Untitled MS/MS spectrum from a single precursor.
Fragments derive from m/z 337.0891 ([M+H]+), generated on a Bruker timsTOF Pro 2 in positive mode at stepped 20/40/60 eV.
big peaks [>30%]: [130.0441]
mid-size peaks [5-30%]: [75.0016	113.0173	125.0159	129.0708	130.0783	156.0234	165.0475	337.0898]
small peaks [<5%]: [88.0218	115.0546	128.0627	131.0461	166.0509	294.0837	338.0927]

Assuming [M+H]+, subtracting the adduct gives 337.0891 - 1.0073 = 336.0818 Da for the neutral.
Formula: C15H17ClN4OS, +2.0 ppm, RDBE 9 (one of 101 candidates at 10 ppm).
Given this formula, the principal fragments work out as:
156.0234 C5H6N3OS+, loss of C10H12ClN
130.0783 C10H10+, loss of C5H8ClN4OS
130.0441 C4H8N3S+, loss of C11H10ClNO
129.0708 C10H9+, loss of C5H9ClN4OS
125.0159 C7H6Cl+, loss of C8H12N4OS; chlorobenzyl
Substructure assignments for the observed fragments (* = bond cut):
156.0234 *C(=O)Nc1nnc(CC)s1
130.0783 *c1ccc(C(*)C2CC2)cc1
130.0441 *Nc1nnc(CC)s1
129.0708 *c1ccc(C(*)C2CC2)cc1
Assigned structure c1cc(Cl)ccc1C(NC(=O)Nc1nnc(CC)s1)C1CC1; molecular formula C15H17ClN4OS.
